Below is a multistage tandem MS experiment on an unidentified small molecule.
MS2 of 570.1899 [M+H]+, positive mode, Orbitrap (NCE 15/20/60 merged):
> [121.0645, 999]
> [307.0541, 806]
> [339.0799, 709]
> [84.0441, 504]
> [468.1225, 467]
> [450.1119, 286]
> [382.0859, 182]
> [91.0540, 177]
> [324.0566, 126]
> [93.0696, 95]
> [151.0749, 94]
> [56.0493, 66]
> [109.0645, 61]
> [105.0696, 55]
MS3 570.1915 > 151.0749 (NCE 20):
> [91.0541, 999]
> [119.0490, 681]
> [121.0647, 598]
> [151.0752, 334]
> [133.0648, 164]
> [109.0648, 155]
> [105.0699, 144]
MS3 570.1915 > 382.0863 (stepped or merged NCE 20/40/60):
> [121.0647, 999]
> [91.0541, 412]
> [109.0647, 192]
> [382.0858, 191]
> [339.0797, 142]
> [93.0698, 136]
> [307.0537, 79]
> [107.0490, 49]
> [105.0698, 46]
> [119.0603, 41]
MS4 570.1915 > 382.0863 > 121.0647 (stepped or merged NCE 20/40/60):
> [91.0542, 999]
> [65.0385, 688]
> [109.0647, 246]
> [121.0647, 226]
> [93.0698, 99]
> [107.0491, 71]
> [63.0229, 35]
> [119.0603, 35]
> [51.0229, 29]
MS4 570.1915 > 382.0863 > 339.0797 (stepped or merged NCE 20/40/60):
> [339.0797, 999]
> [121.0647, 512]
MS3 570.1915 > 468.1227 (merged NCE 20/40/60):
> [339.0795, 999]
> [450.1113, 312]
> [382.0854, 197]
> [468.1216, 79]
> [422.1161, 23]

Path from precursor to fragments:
C28H32N3O8S+ -(C19H21N3O6S)-> C9H11O2+
C28H32N3O8S+ -(C5H10O2)-> C23H22N3O6S+
Elemental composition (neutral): C28H31N3O8S. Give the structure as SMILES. OC(=O)C(C)(C)n1c(=O)c2c(C)c(-c3ncco3)sc2n(CC(OC2CCOCC2)c2ccccc2OC)c1=O. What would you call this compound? Firsocostat.
